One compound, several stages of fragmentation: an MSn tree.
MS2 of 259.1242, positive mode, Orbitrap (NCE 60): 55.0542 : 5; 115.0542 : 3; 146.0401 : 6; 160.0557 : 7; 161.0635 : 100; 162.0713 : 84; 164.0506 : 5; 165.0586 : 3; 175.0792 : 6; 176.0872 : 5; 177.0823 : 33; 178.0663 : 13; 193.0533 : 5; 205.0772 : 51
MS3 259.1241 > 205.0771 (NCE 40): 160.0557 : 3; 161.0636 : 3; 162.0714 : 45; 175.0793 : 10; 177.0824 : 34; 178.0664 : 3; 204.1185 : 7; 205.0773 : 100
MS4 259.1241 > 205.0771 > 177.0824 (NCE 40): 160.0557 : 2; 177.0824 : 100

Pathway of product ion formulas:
C15H16FN2O+ -(C4H6)-> C11H10FN2O+ -(CO)-> C10H10FN2+
Precursor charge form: [M+H]+. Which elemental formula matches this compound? C15H15FN2O. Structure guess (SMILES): Cc1cc(C(=O)NCC2CC2)c2ccc(F)cc2n1.
